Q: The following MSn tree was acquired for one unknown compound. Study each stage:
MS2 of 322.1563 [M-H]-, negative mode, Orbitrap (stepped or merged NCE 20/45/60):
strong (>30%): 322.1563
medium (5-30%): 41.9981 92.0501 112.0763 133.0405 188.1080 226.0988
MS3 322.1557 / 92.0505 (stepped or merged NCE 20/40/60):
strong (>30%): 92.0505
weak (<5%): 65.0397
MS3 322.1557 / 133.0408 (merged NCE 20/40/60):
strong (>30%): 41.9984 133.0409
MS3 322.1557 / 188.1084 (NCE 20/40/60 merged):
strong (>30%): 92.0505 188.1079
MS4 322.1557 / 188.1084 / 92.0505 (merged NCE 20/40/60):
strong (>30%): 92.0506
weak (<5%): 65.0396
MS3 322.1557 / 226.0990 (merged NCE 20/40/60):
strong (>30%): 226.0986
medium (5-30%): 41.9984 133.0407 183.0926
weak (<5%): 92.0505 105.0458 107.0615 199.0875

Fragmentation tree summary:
C19H20N3O2-, minus C13H14N2O2 gives C6H6N-
C19H20N3O2-, minus C12H15NO gives C7H5N2O-
C19H20N3O2-, minus C7H6N2O gives C12H14NO-, minus C6H8O gives C6H6N-
C19H20N3O2-, minus C6H8O gives C13H12N3O-
FORMULA	C19H21N3O2
SMILES	Cc1ccnc(NC(=O)c2cccc(NC(=O)C3CCCC3)c2)c1
